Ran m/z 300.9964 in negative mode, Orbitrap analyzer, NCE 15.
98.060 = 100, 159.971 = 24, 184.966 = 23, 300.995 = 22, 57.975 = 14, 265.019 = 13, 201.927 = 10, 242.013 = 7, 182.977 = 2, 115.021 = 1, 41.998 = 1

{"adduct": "[M-H]-", "formula": "C12H12Cl2N2OS", "smiles": "O=C(NC(=S)Nc1ccc(Cl)cc1Cl)C1CCC1"}
